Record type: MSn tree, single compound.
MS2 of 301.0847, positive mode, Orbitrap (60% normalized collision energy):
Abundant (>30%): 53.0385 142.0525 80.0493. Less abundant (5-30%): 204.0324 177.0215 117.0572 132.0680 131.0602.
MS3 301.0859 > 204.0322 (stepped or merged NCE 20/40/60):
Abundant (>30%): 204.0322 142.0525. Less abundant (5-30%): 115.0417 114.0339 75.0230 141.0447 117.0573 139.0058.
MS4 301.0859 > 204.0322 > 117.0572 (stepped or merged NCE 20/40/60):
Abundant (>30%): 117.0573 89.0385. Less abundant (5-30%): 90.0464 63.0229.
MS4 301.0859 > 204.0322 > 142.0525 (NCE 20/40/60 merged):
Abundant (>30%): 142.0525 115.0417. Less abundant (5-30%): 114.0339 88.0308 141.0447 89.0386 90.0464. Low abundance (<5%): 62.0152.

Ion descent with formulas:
C15H14ClN4O+ -(C5H7NO)-> C10H7ClN3+ -(CHClN)-> C9H6N2+
{"adduct": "[M+H]+", "formula": "C15H13ClN4O", "smiles": "N#CC1(CC(=O)Nc2ccn(-c3ccccc3Cl)n2)CC1"}
